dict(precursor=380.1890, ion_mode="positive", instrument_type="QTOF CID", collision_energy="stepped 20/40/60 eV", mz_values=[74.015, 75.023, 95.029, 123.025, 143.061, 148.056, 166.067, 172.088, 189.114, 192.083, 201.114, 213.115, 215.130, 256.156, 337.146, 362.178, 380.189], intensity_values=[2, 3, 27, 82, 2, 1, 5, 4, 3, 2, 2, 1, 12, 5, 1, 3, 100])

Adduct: [M+H]+
Neutral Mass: 379.1808
Precursor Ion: C21H23FN5O+
Fragments: 256.156 C14H18N5+; 166.067 C9H9FNO+; 123.025 C7H4FO+; 95.029 C6H4F+; 75.023 C6H3+
Formula: C21H22FN5O
Rdbe: 13
Groups: amide; aniline nitrogen; benzene ring; piperazine; pyrimidine; aryl fluoride
Smiles: c1cccc2nc(N3CCN(C(=O)c4ccc(F)cc4)CC3)nc(N(C)C)c12
Name: 2-[4-(4-fluorobenzoyl)piperazin-1-yl]-N,N-dimethylquinazolin-4-amine
